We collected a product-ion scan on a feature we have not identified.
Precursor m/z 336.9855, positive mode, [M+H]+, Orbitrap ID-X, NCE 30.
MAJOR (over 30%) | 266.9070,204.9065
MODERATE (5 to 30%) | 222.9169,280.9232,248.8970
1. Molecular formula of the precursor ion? C10H14BrN2O4S+
2. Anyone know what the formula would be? C10H13BrN2O4S
3. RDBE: 5
4. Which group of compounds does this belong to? Thiazoles
5. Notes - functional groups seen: ester; methoxy; carbamate; thiazole; aryl bromide
6. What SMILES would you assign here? COC(=O)c1nc(NC(=O)OC(C)(C)C)sc1Br
